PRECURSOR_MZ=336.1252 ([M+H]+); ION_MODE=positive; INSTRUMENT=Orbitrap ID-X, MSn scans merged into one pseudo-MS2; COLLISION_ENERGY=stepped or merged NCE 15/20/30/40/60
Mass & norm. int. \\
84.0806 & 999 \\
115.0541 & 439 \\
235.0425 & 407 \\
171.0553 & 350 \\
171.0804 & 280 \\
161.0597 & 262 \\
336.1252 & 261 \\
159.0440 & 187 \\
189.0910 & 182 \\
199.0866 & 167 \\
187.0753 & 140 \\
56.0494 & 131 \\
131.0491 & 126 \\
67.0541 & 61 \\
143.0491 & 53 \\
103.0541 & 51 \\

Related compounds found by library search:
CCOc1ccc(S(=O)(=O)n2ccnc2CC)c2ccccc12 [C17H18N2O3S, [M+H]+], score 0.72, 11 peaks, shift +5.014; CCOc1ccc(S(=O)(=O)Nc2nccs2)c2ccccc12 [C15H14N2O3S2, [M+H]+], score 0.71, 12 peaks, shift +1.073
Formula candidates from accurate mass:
C14H19F2NO6 (-0.4 ppm), C10H18FN7O3S (+1.0 ppm), C13H14F5N5 (+2.9 ppm), C17H21NO4S (-3.6 ppm); 31 CHNOPSFCl formulas within 5 ppm
Proposed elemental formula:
C17H21NO4S
Any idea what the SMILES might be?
CCOc1ccc2cc(S(=O)(=O)NCC3CCCO3)ccc2c1
Proposed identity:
6-ethoxy-N-(oxolan-2-ylmethyl)naphthalene-2-sulfonamide
